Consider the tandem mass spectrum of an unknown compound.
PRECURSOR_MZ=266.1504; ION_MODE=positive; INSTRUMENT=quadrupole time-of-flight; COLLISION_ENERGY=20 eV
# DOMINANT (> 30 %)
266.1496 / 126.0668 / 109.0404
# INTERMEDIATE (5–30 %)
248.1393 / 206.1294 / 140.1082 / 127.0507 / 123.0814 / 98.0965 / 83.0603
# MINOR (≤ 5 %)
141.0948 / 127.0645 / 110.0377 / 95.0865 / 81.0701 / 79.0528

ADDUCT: [M+H]+
NEUTRAL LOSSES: H2O (water) to 248.1393
FORMULA: C13H19N3O3
RDBE: 6
SMILES: Cn1cc(C(=O)NC2(CC(=O)O)CCCCC2)cn1
